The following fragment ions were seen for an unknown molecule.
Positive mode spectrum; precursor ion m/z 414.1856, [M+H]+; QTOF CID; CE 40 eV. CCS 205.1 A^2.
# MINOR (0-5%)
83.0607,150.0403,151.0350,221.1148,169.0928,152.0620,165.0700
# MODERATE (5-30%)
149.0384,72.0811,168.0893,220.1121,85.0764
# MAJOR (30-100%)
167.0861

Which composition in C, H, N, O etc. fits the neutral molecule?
C22H27N3O3S
Assigned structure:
O=C(Cc1ccc(-c2ccccc2)cc1)N1CCN(S(=O)(=O)N2CCCC2)CC1
